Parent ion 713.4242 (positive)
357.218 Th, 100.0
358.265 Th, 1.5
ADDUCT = [2M+H]+
FORMULA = C21H28N2O3
RDBE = 9
INSTRUMENT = Bruker timsTOF Pro 2
COLLISION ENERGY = 20 eV
CCS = 267.1
